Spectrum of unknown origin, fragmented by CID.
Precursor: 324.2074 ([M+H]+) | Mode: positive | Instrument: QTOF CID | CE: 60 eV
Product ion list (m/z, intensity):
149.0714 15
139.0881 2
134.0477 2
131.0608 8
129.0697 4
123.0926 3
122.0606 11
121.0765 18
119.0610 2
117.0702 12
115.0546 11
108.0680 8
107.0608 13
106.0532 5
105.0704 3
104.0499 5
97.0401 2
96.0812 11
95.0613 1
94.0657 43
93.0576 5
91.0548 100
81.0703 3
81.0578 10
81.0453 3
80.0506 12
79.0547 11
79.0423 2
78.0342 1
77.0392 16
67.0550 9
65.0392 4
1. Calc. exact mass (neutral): 323.1998
2. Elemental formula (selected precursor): C20H26N3O+
3. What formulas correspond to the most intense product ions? 149.0714 C8H9N2O+; 121.0765 C7H9N2+; 117.0702 C9H9+; 107.0608 C6H7N2+; 94.0657 C6H8N+; 91.0548 C7H7+; 80.0506 C5H6N+; 77.0392 C6H5+
4. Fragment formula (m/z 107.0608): C6H7N2+
5. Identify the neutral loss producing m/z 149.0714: C12H17N
6. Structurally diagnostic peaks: 91.0548 = benzyl/tropylium; 77.0392 = phenyl
7. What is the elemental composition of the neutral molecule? C20H25N3O
8. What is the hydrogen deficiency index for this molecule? 10
9. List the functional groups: amide, benzene ring, pyrimidine
10. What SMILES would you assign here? CC(C)c1ncncc1C(=O)NC1CCC(c2ccccc2)CC1
